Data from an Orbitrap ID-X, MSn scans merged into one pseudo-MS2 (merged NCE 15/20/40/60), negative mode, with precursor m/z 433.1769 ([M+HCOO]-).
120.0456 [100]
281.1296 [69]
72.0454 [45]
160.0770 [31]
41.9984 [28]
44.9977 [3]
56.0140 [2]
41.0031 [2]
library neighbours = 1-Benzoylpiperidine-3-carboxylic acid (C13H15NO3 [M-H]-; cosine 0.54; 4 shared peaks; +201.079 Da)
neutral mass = 388.1787
formula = C24H24N2O3
smiles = CN(Cc1ccc(O)cc1)C(=O)CC(NC(=O)c1ccccc1)c1ccccc1
